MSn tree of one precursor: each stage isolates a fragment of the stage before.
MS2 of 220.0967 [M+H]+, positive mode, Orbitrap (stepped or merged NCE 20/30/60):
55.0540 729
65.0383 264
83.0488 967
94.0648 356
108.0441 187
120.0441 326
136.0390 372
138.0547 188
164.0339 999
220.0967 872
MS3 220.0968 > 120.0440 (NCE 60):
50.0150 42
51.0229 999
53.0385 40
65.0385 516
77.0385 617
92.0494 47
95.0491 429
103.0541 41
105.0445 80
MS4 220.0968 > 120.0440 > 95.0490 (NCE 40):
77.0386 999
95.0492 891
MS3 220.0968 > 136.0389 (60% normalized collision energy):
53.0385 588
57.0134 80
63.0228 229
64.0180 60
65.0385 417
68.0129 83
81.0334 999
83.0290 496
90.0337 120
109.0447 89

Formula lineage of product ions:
C12H14NO3+ -(C5H8O2)-> C7H6NO+
C12H14NO3+ -(C5H8O)-> C7H6NO2+
{"formula": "C12H13NO3", "smiles": "CC1CC1C(=O)Nc1ccc(C(=O)O)cc1"}
